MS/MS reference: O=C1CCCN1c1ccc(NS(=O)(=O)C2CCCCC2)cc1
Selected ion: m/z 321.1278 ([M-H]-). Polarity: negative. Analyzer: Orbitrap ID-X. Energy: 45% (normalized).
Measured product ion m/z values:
321.1266:36 238.0405:10 175.0868:52 174.0789:100
